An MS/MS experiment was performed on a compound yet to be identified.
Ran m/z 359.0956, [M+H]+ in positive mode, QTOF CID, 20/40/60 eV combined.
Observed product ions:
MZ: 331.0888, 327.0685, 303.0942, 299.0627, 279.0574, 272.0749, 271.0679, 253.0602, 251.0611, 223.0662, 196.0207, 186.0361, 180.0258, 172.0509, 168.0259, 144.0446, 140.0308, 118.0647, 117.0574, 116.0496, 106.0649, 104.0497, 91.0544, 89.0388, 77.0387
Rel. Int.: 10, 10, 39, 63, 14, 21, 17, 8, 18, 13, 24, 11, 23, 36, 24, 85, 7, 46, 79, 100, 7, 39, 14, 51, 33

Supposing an [M+H]+ ion, M works out to 359.0956 - 1.0073 = 358.0883 Da.
Mass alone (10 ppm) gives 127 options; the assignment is C17H12F2N4O3, error +1.6 ppm, RDBE 13.
Interpretation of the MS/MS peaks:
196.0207 C9H4F2NO2+, loss of C8H9N3O
186.0361 C8H6F2NO2+, loss of C9H7N3O
172.0509 C9H6N3O+, loss of C8H7F2NO2
168.0259 C8H4F2NO+, loss of C9H9N3O2
77.0387 C6H5+, loss of C11H8F2N4O3; phenyl
Portions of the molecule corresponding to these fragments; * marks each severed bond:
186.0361 *Nc1cc(C(=O)OC)c(F)cc1F
172.0509 *C(=O)c1cn(-c2ccccc2)nn1
77.0387 *c1ccccc1
The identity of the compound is COC(=O)c1cc(NC(=O)c2cn(-c3ccccc3)nn2)c(F)cc1F, formula C17H12F2N4O3.
